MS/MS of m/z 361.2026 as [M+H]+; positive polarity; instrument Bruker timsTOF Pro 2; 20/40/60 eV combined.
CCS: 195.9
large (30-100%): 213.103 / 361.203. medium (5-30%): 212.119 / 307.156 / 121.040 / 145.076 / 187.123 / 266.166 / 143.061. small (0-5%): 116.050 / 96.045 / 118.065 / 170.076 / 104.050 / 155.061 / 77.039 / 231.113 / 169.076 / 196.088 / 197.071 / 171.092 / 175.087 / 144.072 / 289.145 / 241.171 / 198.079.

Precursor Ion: C22H25N4O+
Fragments: 307.156 C18H19N4O+; 213.103 C13H13N2O+; 212.119 C13H14N3+; 145.076 C9H9N2+; 121.040 C6H5N2O+
Formula: C22H24N4O
Rdbe: 13
Groups: amide; benzene ring; pyridine; pyrazole
Name: N-(cyclopropylmethyl)-1-phenyl-5-(propan-2-yl)-N-(pyridin-3-yl)-1H-pyrazole-3-carboxamide
Smiles: n1c(C(=O)N(CC2CC2)c2cccnc2)cc(C(C)C)n1-c1ccccc1
